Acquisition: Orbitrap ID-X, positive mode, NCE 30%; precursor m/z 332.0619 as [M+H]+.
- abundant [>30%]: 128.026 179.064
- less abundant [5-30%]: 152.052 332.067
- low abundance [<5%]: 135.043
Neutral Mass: 331.0546
Candidate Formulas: C16H14ClN3OS (0.0 ppm), C7H15F5N3O2PS (+1.1 ppm), C12H17Cl2F2NO3 (-2.2 ppm), C19H7F2N3O (-3.3 ppm), C18H15Cl2NO (+4.7 ppm); 39 CHNOPSFCl formulas within 5 ppm
Formula: C16H14ClN3OS
Precursor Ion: C16H15ClN3OS+
Rdbe: 11
Smiles: N#Cc1c(NC(=O)Nc2cccc(Cl)c2)sc2c1CCCC2
